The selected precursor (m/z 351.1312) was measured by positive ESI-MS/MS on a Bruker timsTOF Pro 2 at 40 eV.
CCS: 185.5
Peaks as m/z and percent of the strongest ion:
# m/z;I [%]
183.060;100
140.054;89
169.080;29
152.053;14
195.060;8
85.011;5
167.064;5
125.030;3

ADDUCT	[M+H]+
FRAGMENTS	195.060 C9H11N2OS+, 183.060 C8H11N2OS+, 169.080 C8H13N2S+, 167.064 C8H11N2S+, 152.053 C8H10NS+, 140.054 C7H10NS+
FORMULA	C16H22N4OS2
GROUPS	urea; piperidine; thiazole
SMILES	CCc1nc(CCNC(=O)N2CCC(c3nccs3)CC2)cs1
